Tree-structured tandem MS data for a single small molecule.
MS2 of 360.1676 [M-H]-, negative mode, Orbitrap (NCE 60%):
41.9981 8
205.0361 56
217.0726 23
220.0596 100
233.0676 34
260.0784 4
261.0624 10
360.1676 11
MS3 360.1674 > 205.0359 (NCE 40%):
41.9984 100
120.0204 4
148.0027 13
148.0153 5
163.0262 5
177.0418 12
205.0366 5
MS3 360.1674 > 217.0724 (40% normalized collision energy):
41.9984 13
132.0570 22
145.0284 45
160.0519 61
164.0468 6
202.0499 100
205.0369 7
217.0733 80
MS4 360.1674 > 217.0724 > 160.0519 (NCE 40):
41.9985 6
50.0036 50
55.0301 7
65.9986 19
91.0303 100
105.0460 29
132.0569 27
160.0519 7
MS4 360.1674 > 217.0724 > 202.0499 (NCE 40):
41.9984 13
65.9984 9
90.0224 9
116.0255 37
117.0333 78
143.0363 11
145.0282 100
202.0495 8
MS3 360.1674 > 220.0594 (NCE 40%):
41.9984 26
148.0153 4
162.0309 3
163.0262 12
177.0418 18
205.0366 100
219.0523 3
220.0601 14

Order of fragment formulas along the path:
C17H22N5O4- -(C9H17NO)-> C8H5N4O3-
C17H22N5O4- -(C7H13NO2)-> C10H9N4O2- -(CH3)-> C9H6N4O2-
C17H22N5O4- -(C8H14NO)-> C9H8N4O3-
Determine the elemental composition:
C17H23N5O4
Identify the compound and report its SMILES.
Cn1c(=O)c2nc(CCC(=O)NC3CCCCC3)c(=O)[nH]c2n(C)c1=O
So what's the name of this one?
N-cyclohexyl-3-(7-hydroxy-1,3-dimethyl-2,4-dioxo-1,2,3,4-tetrahydropteridin-6-yl)propanamide
